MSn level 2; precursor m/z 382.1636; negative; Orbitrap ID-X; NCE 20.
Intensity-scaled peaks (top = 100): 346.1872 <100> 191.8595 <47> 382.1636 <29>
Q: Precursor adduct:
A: [M+Cl]-
Q: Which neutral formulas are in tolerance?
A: C15H24F3N5O (+2.6 ppm), C17H33NO2S2 (-3.1 ppm), C17H25N5O3 (-4.4 ppm); 13 CHNOPSFCl formulas within 5 ppm
Q: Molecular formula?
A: C17H25N5O3
Q: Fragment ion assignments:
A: 346.1872 C17H24N5O3-
Q: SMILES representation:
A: CCOc1cc(CNc2ncn[nH]2)ccc1OCC(=O)NC(C)(C)C
